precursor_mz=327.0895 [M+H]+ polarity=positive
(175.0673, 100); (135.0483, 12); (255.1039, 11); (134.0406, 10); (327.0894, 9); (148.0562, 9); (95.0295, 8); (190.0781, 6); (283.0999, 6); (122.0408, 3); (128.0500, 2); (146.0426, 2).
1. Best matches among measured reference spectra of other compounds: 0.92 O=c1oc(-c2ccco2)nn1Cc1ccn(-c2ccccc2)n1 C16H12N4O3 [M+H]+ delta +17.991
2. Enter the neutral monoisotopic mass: 326.0815
3. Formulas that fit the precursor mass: C16H11FN4O3 (+2.2 ppm), C11H9F3N8O (-8.9 ppm), C14H21Cl2FO3 (-9.1 ppm); 80 CHNOPSFCl formulas within 10 ppm
4. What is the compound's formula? C16H11FN4O3
5. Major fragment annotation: 283.0999 C15H12FN4O+, 175.0673 C10H8FN2+, 95.0295 C6H4F+
6. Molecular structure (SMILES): O=c1oc(-c2ccco2)nn1Cc1ccn(-c2cccc(F)c2)n1
7. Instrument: Bruker timsTOF Pro 2
8. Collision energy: 20/40/60 eV combined
9. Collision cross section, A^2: 173.7
